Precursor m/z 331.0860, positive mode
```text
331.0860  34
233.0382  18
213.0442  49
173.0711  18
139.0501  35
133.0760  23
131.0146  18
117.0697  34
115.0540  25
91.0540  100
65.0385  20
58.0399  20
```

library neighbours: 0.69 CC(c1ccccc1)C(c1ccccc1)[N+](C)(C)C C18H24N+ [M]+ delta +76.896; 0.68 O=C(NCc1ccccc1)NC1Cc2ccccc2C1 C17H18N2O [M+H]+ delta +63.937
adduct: [M+H]+
candidate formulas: C15H14N4O3S (+0.2 ppm), C17H15ClF4 (-3.4 ppm), C13H19N2O4PS (-4.8 ppm); 42 CHNOPSFCl formulas within 5 ppm
formula: C15H14N4O3S
fragments: 233.0382 C11H9N2O2S+, 213.0442 C7H9N4O2S+, 139.0501 C6H7N2O2+, 133.0760 C8H9N2+, 91.0540 C7H7+
diagnostic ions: 91.0540 = benzyl/tropylium
smiles: S(CC(=O)Nc1cc(C)on1)c1nnc(Cc2ccccc2)o1
instrument: Orbitrap ID-X, MSn scans merged into one pseudo-MS2
collision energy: NCE 20/30/40/60 merged
